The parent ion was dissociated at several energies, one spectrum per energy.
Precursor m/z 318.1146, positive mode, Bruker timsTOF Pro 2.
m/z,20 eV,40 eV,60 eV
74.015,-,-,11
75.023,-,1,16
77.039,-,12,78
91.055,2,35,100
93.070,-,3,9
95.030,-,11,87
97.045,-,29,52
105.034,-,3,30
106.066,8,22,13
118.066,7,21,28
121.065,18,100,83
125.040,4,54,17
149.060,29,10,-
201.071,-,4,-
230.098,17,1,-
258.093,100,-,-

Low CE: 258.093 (C15H13FNO2+) most intense. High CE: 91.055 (C7H7+) most intense.
Q: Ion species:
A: [M+H]+
Q: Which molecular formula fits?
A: C17H16FNO4
Q: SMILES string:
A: COC(=O)C(NC(=O)COc1ccccc1F)c1ccccc1
